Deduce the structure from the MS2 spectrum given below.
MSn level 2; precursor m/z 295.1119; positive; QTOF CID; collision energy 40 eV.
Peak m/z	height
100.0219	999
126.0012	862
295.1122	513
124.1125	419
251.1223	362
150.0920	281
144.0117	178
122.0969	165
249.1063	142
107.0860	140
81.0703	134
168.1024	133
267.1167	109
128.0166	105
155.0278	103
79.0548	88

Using [M+H]+, the arithmetic 295.1119 - 1.0073 gives 294.1046 Da for M.
There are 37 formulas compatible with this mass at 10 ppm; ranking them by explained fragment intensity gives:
C14H18N2O3S +2.8 ppm, 100%
C11H19FN2O4S -1.1 ppm, 94%
C8H19N6O2PS +6.3 ppm, 91%
C9H16F2N6OS -9.6 ppm, 86%
Fragment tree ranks C14H18N2O3S first (+2.8 ppm, RDBE 7).
Going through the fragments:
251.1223 C13H19N2OS+, loss of carbon dioxide (CO2)
249.1063 C13H17N2OS+, loss of formic acid (or H2O + CO) (CH2O2)
150.0920 C9H12NO+, loss of C5H7NO2S
126.0012 C5H4NOS+, loss of C9H15NO2
124.1125 C8H14N+, loss of C6H5NO3S
122.0969 C8H12N+, loss of C6H7NO3S
100.0219 C4H6NS+, loss of C10H13NO3
Proposed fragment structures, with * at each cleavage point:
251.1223 *C1CC2CCCCC2N1C(=O)c1scnc1C
249.1063 *C1CC2CCCCC2N1C(=O)c1scnc1C
126.0012 *C(=O)c1scnc1C
124.1125 *C1CC2CCCCC2N1*
Conclusion: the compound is Cc1ncsc1C(=O)N1C(C(=O)O)CC2CCCCC21, formula C14H18N2O3S.
